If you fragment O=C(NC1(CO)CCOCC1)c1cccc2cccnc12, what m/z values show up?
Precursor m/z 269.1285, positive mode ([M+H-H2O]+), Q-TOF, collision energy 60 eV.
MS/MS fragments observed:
101.0409	27
128.0490	51	C9H6N+
155.0608	100	C10H7N2+
